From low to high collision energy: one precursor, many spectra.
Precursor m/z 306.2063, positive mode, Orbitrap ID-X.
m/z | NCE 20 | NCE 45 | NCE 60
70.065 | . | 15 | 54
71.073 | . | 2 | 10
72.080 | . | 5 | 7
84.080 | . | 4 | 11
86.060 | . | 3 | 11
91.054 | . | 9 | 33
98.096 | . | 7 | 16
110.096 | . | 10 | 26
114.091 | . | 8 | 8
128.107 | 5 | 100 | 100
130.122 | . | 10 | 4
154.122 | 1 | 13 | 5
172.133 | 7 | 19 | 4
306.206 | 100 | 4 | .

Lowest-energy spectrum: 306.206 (C18H28NO3+) on top. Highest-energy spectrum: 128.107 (C7H14NO+) on top.
1. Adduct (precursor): [M+H]+
2. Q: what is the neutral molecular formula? C18H27NO3
3. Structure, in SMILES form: C=CCc1ccccc1OCC(O)CN1CC(C)OC(C)C1
